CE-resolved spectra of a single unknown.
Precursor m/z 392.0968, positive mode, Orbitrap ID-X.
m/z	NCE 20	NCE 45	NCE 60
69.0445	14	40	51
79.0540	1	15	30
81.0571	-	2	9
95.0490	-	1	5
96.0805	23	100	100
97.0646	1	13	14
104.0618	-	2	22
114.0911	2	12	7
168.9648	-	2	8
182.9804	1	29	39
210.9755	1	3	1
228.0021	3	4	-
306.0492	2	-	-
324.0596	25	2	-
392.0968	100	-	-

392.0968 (C18H23BrN3O2+) dominates at low energy and 96.0805 (C6H10N+) at high energy.
Which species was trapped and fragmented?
[M+H]+
Main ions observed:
324.0596 C15H19BrNO2+; 182.9804 C8H8Br+; 114.0911 C6H12NO+; 104.0618 C8H8+; 97.0646 C6H9O+; 96.0805 C6H10N+; 79.0540 C6H7+; 69.0445 C3H5N2+
Determine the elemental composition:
C18H22BrN3O2
Annotated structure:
O=C(CCc1cccc(Br)c1)NC1CC(Cn2ccnc2)CC1O
